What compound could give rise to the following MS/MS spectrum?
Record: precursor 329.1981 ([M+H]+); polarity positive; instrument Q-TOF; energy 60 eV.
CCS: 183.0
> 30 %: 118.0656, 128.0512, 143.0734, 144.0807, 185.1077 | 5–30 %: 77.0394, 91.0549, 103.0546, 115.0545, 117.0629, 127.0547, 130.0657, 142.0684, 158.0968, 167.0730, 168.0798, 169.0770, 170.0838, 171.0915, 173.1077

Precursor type [M+H]+; M(neutral) = 329.1981 - 1.0073 = 328.1908 Da.
Formula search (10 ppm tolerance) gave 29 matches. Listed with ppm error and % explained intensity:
C9H26FN8O2P +2.4 ppm, 72%
C18H24N4O2 +2.7 ppm, 94%
C11H21FN10O +7.4 ppm, 94%
C13H22F2N8 -8.3 ppm, 69%
C23H24N2 -9.5 ppm, 94%
Both C18H24N4O2 and C23H24N2 annotate the same product ions, yet the formula is C18H24N4O2 (+2.7 ppm, RDBE 9).
Key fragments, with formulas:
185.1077 C12H13N2+, loss of C6H12N2O2
173.1077 C11H13N2+, loss of C7H12N2O2
170.0838 C11H10N2+, loss of C7H15N2O2
169.0770 C11H9N2+, loss of C7H16N2O2
168.0798 C12H10N+, loss of C6H15N3O2
167.0730 C12H9N+, loss of C6H16N3O2
77.0394 C6H5+, loss of C12H20N4O2; phenyl
Candidate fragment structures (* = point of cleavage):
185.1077 *Cc1c(C)nn(-c2ccccc2)c1C
173.1077 *c1c(C)nn(-c2ccccc2)c1C
170.0838 *c1c(C)nn(-c2ccccc2)c1C
169.0770 *c1c(C)nn(-c2ccccc2)c1C
The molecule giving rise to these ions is Cc1nn(-c2ccccc2)c(C)c1CNC(=O)C1NCCOC1C (C18H24N4O2).
